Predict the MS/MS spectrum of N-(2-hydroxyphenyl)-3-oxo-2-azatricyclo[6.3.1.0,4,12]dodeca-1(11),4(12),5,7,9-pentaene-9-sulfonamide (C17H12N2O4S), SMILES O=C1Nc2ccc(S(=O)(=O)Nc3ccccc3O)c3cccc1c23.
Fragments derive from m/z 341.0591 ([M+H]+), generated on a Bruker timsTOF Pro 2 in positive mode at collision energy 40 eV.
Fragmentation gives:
mz,intensity
234.0225,17
184.0407,7
169.0530,100
168.0448,8
141.0585,3
109.0537,16
108.0453,3
80.0499,4
Ion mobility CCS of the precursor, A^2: 174.9
